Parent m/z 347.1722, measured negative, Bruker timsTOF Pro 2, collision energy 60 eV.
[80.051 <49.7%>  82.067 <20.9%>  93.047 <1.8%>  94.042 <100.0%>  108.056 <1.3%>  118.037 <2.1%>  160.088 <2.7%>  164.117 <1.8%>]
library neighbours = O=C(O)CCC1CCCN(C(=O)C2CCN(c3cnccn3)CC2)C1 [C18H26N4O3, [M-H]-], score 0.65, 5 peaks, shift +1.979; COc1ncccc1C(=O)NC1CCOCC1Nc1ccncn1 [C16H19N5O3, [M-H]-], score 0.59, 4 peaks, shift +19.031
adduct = [M-H]-
formula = C17H24N4O4
fragments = 94.042 C4H4N3-, 82.067 C5H8N-, 80.051 C5H6N-
groups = carboxylic acid, amide, methoxy, piperidine, pyrrolidine
smiles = COCC1(C(=O)O)CCCN1C(=O)C1CCN(c2cnccn2)CC1
